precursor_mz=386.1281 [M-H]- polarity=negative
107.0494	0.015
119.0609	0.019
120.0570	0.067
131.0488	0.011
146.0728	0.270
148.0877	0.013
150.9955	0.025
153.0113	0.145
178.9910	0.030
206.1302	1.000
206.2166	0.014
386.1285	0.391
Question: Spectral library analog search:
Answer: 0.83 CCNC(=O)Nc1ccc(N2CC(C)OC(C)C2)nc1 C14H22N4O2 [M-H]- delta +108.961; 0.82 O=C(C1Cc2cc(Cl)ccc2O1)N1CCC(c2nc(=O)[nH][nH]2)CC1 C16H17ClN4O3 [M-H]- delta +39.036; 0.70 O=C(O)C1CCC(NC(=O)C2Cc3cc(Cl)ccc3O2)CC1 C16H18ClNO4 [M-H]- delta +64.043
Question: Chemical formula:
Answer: C20H22ClN3O3
Question: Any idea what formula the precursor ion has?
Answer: C20H21ClN3O3-
Question: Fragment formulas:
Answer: 206.1302 C11H16N3O-; 153.0113 C8H6ClO-; 146.0728 C8H8N3-; 120.0570 C6H6N3-
Question: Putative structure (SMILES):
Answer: CC1CN(c2ccc(NC(=O)C3Cc4cc(Cl)ccc4O3)cn2)CC(C)O1
Question: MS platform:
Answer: Bruker timsTOF Pro 2
Question: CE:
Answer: stepped 20/40/60 eV
Question: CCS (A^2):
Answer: 208.1
